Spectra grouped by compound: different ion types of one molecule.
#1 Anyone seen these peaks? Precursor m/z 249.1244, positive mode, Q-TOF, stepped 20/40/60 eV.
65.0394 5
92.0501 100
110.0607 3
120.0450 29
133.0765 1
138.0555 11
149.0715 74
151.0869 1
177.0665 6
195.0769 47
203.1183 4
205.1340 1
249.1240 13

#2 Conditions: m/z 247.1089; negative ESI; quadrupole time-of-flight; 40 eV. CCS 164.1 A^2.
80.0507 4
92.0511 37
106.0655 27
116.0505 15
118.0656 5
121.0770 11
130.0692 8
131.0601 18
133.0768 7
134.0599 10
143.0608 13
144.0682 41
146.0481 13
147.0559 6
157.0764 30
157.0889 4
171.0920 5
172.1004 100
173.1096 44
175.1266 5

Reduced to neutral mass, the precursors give 248.1171 from 249.1244 as [M+H]+; 248.1162 from 247.1089 as [M-H]-.
Question: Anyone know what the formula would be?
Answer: C13H16N2O3
Question: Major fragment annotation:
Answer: from the [M-H]- precursor, 173.1096 C11H13N2-; 172.1004 C11H12N2-; 157.0764 C10H9N2-; 144.0682 C6H10NO3-; 92.0511 C6H6N-
Question: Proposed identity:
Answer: 2-[N-(cyclopropylmethyl)-1-(6-methylpyridin-2-yl)formamido]acetic acid
Question: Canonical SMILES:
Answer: Cc1cccc(C(=O)N(CC(=O)O)CC2CC2)n1
